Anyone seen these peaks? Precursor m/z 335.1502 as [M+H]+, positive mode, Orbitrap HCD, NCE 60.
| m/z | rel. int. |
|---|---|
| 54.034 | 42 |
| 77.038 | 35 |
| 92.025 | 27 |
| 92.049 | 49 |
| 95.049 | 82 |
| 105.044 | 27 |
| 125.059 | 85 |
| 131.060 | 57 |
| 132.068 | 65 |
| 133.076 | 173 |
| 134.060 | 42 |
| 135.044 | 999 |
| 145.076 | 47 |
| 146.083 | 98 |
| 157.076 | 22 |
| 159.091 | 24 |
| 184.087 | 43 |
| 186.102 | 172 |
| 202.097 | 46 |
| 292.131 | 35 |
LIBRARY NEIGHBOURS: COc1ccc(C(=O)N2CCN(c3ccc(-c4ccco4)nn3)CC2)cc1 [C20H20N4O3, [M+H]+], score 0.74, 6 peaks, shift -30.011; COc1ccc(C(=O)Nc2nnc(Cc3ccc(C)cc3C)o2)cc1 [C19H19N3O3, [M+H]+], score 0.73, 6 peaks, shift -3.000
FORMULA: C19H18N4O2
SMILES: COc1ccc(-c2nc(CCn3c(C)nc4ccccc43)no2)cc1
